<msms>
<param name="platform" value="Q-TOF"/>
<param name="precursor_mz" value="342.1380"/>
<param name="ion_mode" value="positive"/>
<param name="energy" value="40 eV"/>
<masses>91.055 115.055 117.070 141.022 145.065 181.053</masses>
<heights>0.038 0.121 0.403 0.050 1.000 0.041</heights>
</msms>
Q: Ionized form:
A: [M+H]+
Q: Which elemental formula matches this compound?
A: C19H20ClN3O
Q: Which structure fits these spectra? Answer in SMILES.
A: N(C(=O)c1cccc2c1CCC2)C1CCN(c2ncccc2Cl)C1
